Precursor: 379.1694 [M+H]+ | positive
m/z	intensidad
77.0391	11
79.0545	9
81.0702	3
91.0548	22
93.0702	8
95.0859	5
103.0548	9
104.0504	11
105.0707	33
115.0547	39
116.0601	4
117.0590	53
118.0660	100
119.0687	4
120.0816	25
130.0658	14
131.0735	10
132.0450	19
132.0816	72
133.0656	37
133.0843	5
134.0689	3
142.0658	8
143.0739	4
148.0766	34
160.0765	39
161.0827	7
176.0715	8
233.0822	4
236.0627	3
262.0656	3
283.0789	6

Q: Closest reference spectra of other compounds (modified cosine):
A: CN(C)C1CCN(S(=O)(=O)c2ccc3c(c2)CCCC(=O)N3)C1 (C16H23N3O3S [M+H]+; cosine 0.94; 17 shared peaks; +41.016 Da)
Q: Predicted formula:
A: C19H26N2O4S
Q: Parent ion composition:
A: C19H27N2O4S+
Q: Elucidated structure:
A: O=C1CCCc2cc(S(=O)(=O)N3CCCC3C3CCOCC3)ccc2N1
Q: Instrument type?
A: Bruker timsTOF Pro 2
Q: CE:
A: 60 eV
Q: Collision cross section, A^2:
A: 188.1
